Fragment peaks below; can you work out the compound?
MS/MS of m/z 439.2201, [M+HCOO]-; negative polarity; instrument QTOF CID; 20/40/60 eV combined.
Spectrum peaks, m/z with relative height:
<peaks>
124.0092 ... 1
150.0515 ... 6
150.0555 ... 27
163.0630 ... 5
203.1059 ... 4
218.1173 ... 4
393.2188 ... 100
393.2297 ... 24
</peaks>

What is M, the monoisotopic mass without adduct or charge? 394.2256. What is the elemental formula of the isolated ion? C25H31N2O5-. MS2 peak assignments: 393.2188 C24H29N2O3-, 218.1173 C13H16NO2-, 203.1059 C13H15O2-, 150.0555 C8H8NO2-. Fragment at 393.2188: C24H29N2O3-. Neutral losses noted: CH2O2 (formic acid from the adduct) to 393.2188. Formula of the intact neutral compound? C24H30N2O3. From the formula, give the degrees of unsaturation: 11. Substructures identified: amide, imide, benzene ring. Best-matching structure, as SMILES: C1(NC(=O)C(CC(C)C)N2C(=O)C3CC=CCC3C2=O)CCCc2ccccc21.
